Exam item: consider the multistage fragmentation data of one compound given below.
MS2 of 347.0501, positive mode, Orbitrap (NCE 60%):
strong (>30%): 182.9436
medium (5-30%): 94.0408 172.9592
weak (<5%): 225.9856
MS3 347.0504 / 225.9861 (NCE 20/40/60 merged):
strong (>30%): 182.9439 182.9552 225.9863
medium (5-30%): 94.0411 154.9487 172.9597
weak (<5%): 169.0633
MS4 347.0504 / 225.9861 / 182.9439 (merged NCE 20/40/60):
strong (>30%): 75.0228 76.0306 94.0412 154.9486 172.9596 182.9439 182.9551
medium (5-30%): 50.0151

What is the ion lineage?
C15H16BrN4O+, minus C6H7N3 gives C9H9BrNO+, minus C2H5N gives C7H4BrO+
Q: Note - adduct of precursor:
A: [M+H]+
Q: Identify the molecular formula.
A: C15H15BrN4O
Q: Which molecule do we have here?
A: 2-[4-(2-bromobenzoyl)-1-piperazinyl]pyrimidine
Q: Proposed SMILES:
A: O=C(c1ccccc1Br)N1CCN(c2ncccn2)CC1
